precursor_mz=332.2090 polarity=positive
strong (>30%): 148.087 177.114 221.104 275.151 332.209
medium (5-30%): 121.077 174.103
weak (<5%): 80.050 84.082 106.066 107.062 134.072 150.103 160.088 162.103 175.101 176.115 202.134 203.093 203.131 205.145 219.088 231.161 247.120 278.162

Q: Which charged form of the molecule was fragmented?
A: [M+H]+
Q: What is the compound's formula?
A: C17H25N5O2
Q: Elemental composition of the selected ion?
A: C17H26N5O2+
Q: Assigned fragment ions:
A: 275.151 C14H19N4O2+; 177.114 C9H13N4+; 148.087 C8H10N3+
Q: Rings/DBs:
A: 8
Q: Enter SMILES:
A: O(C(=O)N1CCc2nc(N3CCN(C)CC3)ncc2C1)C1CCC1
Q: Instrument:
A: Bruker timsTOF Pro 2
Q: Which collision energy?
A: stepped 20/40/60 eV
Q: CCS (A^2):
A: 194.0
